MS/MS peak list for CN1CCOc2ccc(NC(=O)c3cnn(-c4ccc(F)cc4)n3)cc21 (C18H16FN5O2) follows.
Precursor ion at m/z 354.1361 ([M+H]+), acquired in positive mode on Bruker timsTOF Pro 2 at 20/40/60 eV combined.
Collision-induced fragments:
107.031 5
120.045 2
134.042 7
135.040 9
136.077 5
148.077 5
149.072 27
163.088 4
164.095 61
190.042 41
336.126 3
339.112 2
354.137 100
